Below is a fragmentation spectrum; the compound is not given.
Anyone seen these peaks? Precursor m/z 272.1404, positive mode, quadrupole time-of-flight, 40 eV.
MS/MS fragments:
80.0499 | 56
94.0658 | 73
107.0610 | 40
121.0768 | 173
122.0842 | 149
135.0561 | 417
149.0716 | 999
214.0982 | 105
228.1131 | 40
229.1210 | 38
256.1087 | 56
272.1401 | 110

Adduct [M+H]+ -> M = 272.1404 - 1.0073 = 271.1331 Da
Formula: C15H17N3O2, +3.9 ppm, RDBE 9 (one of 19 candidates at 10 ppm).
Key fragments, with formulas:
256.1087 C14H14N3O2+, loss of CH4
214.0982 C12H12N3O+, loss of C3H6O
149.0716 C8H9N2O+, loss of C7H9NO
135.0561 C7H7N2O+, loss of C8H11NO
122.0842 C7H10N2+, loss of C8H8NO2
121.0768 C7H9N2+, loss of C8H9NO2
107.0610 C6H7N2+, loss of C9H11NO2
94.0658 C6H8N+, loss of C9H10N2O2
80.0499 C5H6N+, loss of C10H12N2O2
Rough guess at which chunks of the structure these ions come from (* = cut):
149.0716 *C(=O)c1ccc(N(C)C)nc1
122.0842 *c1ccc(N(C)C)nc1
121.0768 *c1ccc(N(C)C)nc1
94.0658 *Nc1cccc(*)c1
Verdict: COc1cccc(NC(=O)c2ccc(N(C)C)nc2)c1 (formula C15H17N3O2).
